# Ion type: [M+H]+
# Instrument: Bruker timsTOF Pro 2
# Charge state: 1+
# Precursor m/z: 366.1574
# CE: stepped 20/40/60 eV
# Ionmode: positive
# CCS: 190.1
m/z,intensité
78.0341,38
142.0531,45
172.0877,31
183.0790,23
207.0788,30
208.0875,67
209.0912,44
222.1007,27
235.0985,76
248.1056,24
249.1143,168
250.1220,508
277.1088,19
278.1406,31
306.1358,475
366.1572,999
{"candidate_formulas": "C15H28Cl2F3NO (+0.3 ppm), C14H28ClF3NO2P (+0.8 ppm), C15H27NO7S (-1.9 ppm), C19H19N5O3 (+3.7 ppm), C19H19F4N3 (-3.8 ppm); 67 CHNOPSFCl formulas within 10 ppm", "formula": "C19H19N5O3", "fragments": "306.1358 C17H16N5O+, 249.1143 C15H13N4+, 235.0985 C14H11N4+, 172.0877 C10H10N3+, 78.0341 C5H4N+", "smiles": "c1c(C2CC2)nc2c(c1C(=O)NCC(=O)OC)c(C)nn2-c1ccccn1"}
